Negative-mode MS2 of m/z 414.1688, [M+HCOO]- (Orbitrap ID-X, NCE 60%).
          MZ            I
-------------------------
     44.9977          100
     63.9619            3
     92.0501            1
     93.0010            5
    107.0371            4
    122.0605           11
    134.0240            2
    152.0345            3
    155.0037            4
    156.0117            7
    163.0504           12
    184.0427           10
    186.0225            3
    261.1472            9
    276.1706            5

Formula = C17H27N3O4S
Smiles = C1CCC(CNC(=O)c2cc(S(=O)(=O)CC)c(N)cc2OC)N1CC
Name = amisulpride
